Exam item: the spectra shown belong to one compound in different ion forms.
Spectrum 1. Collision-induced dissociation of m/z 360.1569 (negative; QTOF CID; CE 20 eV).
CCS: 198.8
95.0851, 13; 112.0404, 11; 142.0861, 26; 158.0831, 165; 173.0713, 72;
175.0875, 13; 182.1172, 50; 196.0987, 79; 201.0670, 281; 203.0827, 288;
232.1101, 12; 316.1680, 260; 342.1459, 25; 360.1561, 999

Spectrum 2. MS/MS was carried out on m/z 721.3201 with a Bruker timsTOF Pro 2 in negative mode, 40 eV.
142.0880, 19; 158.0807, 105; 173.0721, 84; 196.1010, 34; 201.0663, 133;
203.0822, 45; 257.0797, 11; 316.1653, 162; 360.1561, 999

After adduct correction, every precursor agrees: 361.1642 from 360.1569 as [M-H]-, 361.1637 from 721.3201 as [2M-H]-.
FORMULA: C18H23N3O5
FRAGMENTS: from the [2M-H]- precursor, 360.1561 C18H22N3O5-; 316.1653 C17H22N3O3-; 201.0663 C11H9N2O2-; 173.0721 C10H9N2O-; 158.0807 C7H12NO3-
SMILES: OC(=O)CN(C(=O)C1CC(=O)N(Cc2ccccn2)C1)C1CCOCC1
